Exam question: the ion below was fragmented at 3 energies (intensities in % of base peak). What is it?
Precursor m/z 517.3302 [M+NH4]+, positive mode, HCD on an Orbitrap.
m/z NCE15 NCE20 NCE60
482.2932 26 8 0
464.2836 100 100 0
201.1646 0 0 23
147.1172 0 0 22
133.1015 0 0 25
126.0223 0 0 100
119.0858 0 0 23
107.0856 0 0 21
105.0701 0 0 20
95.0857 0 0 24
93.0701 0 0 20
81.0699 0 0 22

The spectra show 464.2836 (C26H42NO4S+) as the strongest signal at low energy, with 126.0223 (C2H8NO3S+) taking its place at high energy.
{"fragments": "482.2932 C26H44NO5S+; 464.2836 C26H42NO4S+; 201.1646 C15H21+; 147.1172 C11H15+; 133.1015 C10H13+; 126.0223 C2H8NO3S+; 119.0858 C9H11+; 107.0856 C8H11+", "formula": "C26H45NO6S", "smiles": "C1CC2C(C(O)CC3CC(O)CCC32C)C2CCC(C(C)CCC(=O)NCCS(=O)(=O)O)C12C"}
